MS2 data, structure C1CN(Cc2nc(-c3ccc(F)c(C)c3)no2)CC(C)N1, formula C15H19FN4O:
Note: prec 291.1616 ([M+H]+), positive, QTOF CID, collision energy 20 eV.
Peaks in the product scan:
strong (>30%): 113.108
medium (5-30%): 98.085 114.092 185.129
weak (<5%): 153.103 236.136 236.142
